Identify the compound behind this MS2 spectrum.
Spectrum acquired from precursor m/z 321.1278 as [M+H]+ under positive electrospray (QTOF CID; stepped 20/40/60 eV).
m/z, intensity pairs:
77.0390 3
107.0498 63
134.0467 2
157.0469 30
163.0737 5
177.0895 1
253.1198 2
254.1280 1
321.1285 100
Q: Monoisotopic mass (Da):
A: 320.1197
Q: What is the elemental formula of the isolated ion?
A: C14H15F2N6O+
Q: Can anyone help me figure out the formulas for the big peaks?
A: 157.0469 C8H7F2O+; 107.0498 C7H7O+; 77.0390 C6H5+
Q: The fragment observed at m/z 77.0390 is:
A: C6H5+
Q: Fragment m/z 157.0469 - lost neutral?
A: C6H8N6
Q: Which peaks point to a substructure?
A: 107.0498 = hydroxybenzyl, 77.0390 = phenyl
Q: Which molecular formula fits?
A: C14H14F2N6O
Q: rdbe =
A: 10
Q: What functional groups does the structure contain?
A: aniline nitrogen; benzene ring; imidazole; pyrimidine
Q: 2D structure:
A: CN(Cc1ccc(OC(F)F)cc1)c1nc(N)nc2nc[nH]c12
